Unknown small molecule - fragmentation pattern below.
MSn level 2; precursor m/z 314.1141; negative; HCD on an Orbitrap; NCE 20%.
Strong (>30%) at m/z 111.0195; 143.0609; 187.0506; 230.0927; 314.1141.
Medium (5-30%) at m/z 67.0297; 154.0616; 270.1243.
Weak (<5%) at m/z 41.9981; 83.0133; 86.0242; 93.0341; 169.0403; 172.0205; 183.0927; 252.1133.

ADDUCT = [M-H]-
NEUTRAL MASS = 315.1219
FORMULA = C16H17N3O4
RDBE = 10
SMILES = O=C(O)CC1CN(C(=O)c2cncn2-c2ccccc2)CCO1
